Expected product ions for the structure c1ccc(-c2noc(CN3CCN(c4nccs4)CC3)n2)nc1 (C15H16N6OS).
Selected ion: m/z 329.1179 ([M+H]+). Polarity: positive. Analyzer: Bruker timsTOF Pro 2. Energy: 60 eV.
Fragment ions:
{67.0419, 7} = C4H5N+|{80.0497, 20} = C5H6N+|{82.0654, 31} = C5H8N+|{86.0062, 10} = C3H4NS+|{97.0764, 4} = C5H9N2+|{100.0218, 33}|{101.0171, 18} = C3H5N2S+|{111.0012, 15} = C4H3N2S+|{113.0171, 8} = C4H5N2S+|{125.0170, 12} = C5H5N2S+|{127.0329, 100} = C5H7N2S+|{138.0263, 4} = C6H6N2S+|{139.0329, 11} = C6H7N2S+|{152.0277, 4} = C6H6N3S+|{153.0486, 42} = C7H9N2S+
